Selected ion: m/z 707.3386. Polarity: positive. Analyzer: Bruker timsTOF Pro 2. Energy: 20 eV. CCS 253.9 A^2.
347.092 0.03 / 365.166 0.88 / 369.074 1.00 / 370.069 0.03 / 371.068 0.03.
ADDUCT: [2M+Na]+
FORMULA: C17H24F2N2O3
